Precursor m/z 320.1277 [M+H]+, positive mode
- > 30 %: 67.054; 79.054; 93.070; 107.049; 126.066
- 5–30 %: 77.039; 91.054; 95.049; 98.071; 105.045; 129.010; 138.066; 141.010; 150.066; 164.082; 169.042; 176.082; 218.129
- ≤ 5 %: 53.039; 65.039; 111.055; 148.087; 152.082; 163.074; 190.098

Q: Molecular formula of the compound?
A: C15H18ClN5O
Q: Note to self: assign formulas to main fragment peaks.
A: 176.082 C9H10N3O+; 126.066 C5H8N3O+; 93.070 C7H9+; 79.054 C6H7+; 67.054 C5H7+
Q: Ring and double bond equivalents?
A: 9
Q: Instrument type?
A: Orbitrap ID-X
Q: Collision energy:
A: 60% (normalized)
